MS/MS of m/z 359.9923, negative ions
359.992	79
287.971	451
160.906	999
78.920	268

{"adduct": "[M-H]-", "formula": "C13H16BrNO4S", "precursor_ion": "C13H15BrNO4S-", "fragments": "287.971 C10H11BrNO2S-, 160.906 C4H2BrS-, 78.920 Br-", "diagnostic_ions": "78.920 = bromide", "groups": "carboxylic acid, amide, thiophene, aryl bromide", "name": "3-[1-(4-bromothiophen-2-yl)-N-[(oxolan-2-yl)methyl]formamido]propanoic acid", "smiles": "O=C(O)CCN(CC1CCCO1)C(=O)c1cc(Br)cs1", "instrument": "Bruker timsTOF Pro 2", "collision_energy": "20/40/60 eV combined", "ccs": "176.4"}
